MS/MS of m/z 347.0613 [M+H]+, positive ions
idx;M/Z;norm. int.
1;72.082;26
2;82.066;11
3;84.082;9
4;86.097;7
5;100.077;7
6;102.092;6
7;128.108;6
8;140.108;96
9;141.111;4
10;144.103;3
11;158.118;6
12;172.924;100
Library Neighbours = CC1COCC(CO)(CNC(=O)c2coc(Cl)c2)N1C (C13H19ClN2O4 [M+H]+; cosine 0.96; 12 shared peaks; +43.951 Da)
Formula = C13H19BrN2O4
Precursor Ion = C13H20BrN2O4+
Diagnostic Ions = 100.077 = methylene-morpholinium
Groups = amide, alcohol, tertiary amine, morpholine, furan, aryl bromide
Smiles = c1coc(Br)c1C(=O)NCC1(CO)COCC(C)N1C
Instrument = Bruker timsTOF Pro 2
Collision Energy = 40 eV
Ccs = 166.8
